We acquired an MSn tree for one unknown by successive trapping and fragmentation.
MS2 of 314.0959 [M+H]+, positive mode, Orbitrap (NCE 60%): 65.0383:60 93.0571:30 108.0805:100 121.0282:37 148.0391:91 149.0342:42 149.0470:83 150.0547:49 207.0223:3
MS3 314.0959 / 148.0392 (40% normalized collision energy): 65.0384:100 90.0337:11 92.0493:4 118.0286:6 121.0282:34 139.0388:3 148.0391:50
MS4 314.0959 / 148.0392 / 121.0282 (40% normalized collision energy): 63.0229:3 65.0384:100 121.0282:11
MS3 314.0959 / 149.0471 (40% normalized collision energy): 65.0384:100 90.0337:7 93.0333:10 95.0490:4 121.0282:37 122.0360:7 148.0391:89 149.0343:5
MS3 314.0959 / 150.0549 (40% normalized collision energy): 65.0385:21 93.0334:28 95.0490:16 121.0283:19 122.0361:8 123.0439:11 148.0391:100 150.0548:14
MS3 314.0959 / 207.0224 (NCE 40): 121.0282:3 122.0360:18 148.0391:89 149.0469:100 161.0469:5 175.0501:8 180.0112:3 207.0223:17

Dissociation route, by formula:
C16H16N3O2S+, minus C8H10N2S gives C8H6NO2+, minus CHN gives C7H5O2+
C16H16N3O2S+, minus C8H9N2S gives C8H7NO2+
C16H16N3O2S+, minus C8H8N2S gives C8H8NO2+
C16H16N3O2S+, minus C7H9N gives C9H7N2O2S+
{"formula": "C16H15N3O2S", "smiles": "O1COc2ccc(C=NNC(=S)Nc3cccc(C)c3)cc21"}
